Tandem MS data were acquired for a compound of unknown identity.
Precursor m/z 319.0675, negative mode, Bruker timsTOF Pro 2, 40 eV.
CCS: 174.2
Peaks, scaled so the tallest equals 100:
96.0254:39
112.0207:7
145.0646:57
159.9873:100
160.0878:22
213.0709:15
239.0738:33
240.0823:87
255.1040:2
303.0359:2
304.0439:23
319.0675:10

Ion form [M-H]-; neutral M computed as 319.0675 + 1.0073 = 320.0748.
Against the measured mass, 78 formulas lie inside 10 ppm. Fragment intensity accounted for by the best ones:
C8H12F4N4O5 +1.2 ppm, 100%
C14H13FN4O2S +1.4 ppm, 100%
C11H11F3N4O4 +4.8 ppm, 100%
Tie-break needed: C14H13FN4O2S = C8H12F4N4O5 on fragment coverage. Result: C14H13FN4O2S (+1.4 ppm, RDBE 10).
Given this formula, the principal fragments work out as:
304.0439 C13H9FN4O2S-, loss of a methyl radical (CH3)
160.0878 C9H10N3-, loss of C5H2FNO2S
159.9873 C5H3FNO2S-, loss of C9H9N3
96.0254 C5H3FN-, loss of C9H9N3O2S
Verdict: N-(1,2-dimethyl-1H-1,3-benzodiazol-5-yl)-5-fluoropyridine-3-sulfonamide, formula C14H13FN4O2S, SMILES Cc1nc2cc(NS(=O)(=O)c3cncc(F)c3)ccc2n1C.
